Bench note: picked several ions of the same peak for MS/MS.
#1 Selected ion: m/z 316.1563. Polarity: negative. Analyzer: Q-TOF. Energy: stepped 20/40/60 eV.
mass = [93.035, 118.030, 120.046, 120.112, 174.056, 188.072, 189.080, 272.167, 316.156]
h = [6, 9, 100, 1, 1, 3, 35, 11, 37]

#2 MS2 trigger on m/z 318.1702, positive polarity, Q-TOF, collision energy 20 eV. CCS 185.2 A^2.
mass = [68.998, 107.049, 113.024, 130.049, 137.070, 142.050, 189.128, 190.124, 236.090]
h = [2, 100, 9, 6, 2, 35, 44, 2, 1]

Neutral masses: 317.1636 from 316.1563 as [M-H]-; 317.1629 from 318.1702 as [M+H]+.
Formula	C18H23NO4
Fragments	from the [M+H]+ precursor, 189.128 C13H17O+; 142.050 C6H8NO3+; 130.049 C5H8NO3+; 113.024 C5H5O3+; 107.049 C7H7O+
Smiles	O=C(O)C1(C(=O)NCc2ccc(OC3CCCCC3)cc2)CC1
